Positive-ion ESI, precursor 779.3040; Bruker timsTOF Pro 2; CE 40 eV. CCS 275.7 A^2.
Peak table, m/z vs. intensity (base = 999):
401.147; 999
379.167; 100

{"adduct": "[2M+Na]+", "formula": "C22H22N2O4"}
